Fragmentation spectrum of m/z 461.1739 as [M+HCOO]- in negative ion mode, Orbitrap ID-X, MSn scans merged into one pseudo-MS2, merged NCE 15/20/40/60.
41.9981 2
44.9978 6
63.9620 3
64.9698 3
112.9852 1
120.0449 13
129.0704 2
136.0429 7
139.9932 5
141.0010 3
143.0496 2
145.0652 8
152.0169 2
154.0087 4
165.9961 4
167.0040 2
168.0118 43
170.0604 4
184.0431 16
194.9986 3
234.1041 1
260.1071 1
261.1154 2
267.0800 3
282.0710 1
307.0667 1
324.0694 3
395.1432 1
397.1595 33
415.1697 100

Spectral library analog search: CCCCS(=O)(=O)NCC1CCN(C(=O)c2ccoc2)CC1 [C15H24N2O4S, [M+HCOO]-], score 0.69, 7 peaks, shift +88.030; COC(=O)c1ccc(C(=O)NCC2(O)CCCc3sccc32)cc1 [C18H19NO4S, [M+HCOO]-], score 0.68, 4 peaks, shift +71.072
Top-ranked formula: C22H28N2O4S
Common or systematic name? N-{[4-(diethylsulfamoyl)phenyl]methyl}-2-hydroxy-1,2,3,4-tetrahydronaphthalene-2-carboxamide
What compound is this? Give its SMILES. CCN(CC)S(=O)(=O)c1ccc(CNC(=O)C2(O)CCc3ccccc3C2)cc1
